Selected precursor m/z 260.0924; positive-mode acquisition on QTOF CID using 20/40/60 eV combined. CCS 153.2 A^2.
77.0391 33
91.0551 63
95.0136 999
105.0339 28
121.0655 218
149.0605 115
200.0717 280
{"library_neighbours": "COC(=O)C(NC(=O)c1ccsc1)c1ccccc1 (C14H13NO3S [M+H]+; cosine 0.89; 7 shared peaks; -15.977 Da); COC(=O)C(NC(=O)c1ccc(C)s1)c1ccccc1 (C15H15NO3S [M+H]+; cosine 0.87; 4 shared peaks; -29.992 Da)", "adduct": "[M+H]+", "formula": "C14H13NO4", "fragments": "200.0717 C12H10NO2+; 149.0605 C9H9O2+; 121.0655 C8H9O+; 95.0136 C5H3O2+; 91.0551 C7H7+", "groups": "ester, amide, methoxy, benzene ring, furan", "smiles": "COC(=O)C(NC(=O)c1ccoc1)c1ccccc1"}
